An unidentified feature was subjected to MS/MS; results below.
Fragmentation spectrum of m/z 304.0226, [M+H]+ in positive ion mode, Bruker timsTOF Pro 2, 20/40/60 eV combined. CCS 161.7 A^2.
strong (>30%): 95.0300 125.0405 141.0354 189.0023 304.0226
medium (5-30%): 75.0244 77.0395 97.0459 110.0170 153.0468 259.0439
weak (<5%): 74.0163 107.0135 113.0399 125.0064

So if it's [M+H]+, the molecule itself is 304.0226 - 1.0073 = 303.0153 Da.
The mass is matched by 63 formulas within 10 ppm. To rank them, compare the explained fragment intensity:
C10H8ClF2N5S -1.2 ppm, 100%
C10H10FN3O3S2 +1.9 ppm, 100%
C7H11F2N3O4S2 -1.9 ppm, 100%
C6H6F4N5O3P +2.9 ppm, 100%
Fragments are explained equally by C10H10FN3O3S2 and C10H8ClF2N5S; identified formula C10H10FN3O3S2 (+1.9 ppm, RDBE 7).
MS2 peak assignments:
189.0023 C7H6FO3S+, loss of C3H5N3S
125.0405 C7H6FO+, loss of C3H5N3O2S2
113.0399 C6H6FO+, loss of C4H5N3O2S2
97.0459 C6H6F+, loss of C4H5N3O3S2
95.0300 C6H4F+, loss of C4H7N3O3S2
Confirmed: COc1ccc(S(=O)(=O)Nc2nnc(C)s2)cc1F (C10H10FN3O3S2).
